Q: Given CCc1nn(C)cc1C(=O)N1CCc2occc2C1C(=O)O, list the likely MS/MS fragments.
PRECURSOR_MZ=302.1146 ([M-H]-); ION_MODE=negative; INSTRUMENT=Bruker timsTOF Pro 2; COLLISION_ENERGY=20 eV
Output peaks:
258.125 999 C14H16N3O2-
152.082 71 C7H10N3O-
230.131 65 C13H16N3O-
148.041 26 C8H6NO2-
214.133 25
109.077 20 C6H9N2-
Collision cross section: 173.4
